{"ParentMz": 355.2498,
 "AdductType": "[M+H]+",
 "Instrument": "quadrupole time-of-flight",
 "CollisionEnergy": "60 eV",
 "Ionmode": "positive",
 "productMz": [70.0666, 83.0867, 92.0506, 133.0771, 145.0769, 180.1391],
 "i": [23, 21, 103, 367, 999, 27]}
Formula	C21H30N4O
Smiles	Cc1ccn2c(CN3CCC(NC(=O)CC4CCCC4)CC3)cnc2c1
